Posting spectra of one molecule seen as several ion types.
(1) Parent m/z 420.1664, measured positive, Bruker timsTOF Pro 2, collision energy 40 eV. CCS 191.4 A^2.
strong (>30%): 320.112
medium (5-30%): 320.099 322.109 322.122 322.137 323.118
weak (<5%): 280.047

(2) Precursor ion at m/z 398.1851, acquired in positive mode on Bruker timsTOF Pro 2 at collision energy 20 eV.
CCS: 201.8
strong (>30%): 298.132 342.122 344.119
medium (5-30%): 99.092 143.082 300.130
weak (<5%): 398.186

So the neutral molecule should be 397.1772 from 420.1664 as [M+Na]+, 397.1778 from 398.1851 as [M+H]+.
Formula	C19H28ClN3O4
Fragments	from the [M+Na]+ precursor, 320.112 C14H20ClN3NaO2+
Smiles	O=C(CN1CCN(C(=O)OC(C)(C)C)CC1)NCCOc1ccc(Cl)cc1
